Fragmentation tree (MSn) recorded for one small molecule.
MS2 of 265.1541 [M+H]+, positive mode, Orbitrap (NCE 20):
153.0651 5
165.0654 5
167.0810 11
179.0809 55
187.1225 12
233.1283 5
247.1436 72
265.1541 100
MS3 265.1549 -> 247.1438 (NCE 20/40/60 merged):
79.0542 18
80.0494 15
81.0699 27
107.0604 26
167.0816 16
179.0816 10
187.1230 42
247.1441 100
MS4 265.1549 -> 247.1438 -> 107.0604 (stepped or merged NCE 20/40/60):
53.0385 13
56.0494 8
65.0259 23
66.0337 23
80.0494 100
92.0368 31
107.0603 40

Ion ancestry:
C14H21N2O3+ -(H2O)-> C14H19N2O2+ -(C8H12O2)-> C6H7N2+
{"formula": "C14H20N2O3", "name": "methyl 6-{[(2-hydroxycyclopentyl)methyl](methyl)amino}pyridine-2-carboxylate", "smiles": "COC(=O)c1cccc(N(C)CC2CCCC2O)n1"}
